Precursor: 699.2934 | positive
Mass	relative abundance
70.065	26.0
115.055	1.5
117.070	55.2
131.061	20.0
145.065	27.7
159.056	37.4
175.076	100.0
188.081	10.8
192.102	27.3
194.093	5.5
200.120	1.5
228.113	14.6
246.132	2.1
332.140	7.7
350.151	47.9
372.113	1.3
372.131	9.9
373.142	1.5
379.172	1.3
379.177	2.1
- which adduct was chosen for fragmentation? [2M+H]+
- Identify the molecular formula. C20H19N3O3
- What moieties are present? amide, benzene ring, pyrrolidine, pyrazole
- Annotated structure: O=C(Cc1n[nH]c2ccccc12)N1CCCC1c1ccc2c(c1)OCO2
- Instrument: Bruker timsTOF Pro 2
- Which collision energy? 60 eV
- CCS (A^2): 251.4
